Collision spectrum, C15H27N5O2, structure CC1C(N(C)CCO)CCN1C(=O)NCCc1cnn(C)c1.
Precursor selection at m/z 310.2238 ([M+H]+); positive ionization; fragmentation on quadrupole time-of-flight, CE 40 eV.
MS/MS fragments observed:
84.0808 100.0 C5H10N+, 185.1285 36.0 C9H17N2O2+, 109.0764 15.5 C6H9N2+, 142.1233 9.1 C8H16NO+, 152.0826 8.3 C7H10N3O+, 114.0926 7.0 C6H12NO+, 82.0655 6.8 C5H8N+, 141.1032 6.5 C7H13N2O+, 98.0972 5.5 C6H12N+, 157.0986 5.1 C7H13N2O2+, 110.0600 4.8 C6H8NO+, 100.0747 3.1 C5H10NO+, 76.0757 2.1 C3H10NO+, 92.0494 2.1 C6H6N+
CCS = 167.3
